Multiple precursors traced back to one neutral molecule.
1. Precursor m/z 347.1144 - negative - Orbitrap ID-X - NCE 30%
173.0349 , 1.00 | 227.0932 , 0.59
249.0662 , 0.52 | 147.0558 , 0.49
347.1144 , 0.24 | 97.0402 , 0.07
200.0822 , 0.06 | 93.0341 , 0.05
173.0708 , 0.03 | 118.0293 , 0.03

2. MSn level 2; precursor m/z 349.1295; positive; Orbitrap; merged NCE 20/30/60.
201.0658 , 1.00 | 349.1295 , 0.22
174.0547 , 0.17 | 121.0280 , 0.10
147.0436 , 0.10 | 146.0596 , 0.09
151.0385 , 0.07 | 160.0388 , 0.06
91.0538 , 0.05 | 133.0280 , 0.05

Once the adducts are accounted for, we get 348.1217 from 347.1144 as [M-H]-, 348.1222 from 349.1295 as [M+H]+.
Formula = C19H16N4O3
Fragments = from the [M-H]- precursor, 249.0662 C15H9N2O2-, 200.0822 C11H10N3O-, 173.0349 C9H5N2O2-, 147.0558 C8H7N2O-, 97.0402 C4H5N2O-
Smiles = Cn1cc(Oc2ccccc2C(=O)Nc2ccc3c(c2)CC(=O)N3)cn1
